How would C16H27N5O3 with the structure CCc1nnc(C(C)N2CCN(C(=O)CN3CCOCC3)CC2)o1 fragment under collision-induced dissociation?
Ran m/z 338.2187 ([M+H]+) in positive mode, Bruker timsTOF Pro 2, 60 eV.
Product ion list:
strong (>30%): 100.0759 [C5H10NO+]
medium (5-30%): 70.0652 [C4H8N+] 98.0602 [C5H8NO+]
weak (<5%): 72.0809 [C4H10N+]
